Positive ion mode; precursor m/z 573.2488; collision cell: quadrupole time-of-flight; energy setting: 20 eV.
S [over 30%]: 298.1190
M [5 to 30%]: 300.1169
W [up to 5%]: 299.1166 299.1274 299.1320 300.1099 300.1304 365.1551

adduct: [2M+Na]+
neutral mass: 275.1304
formula: C11H21N3O3S
precursor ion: C22H42N6NaO6S2+
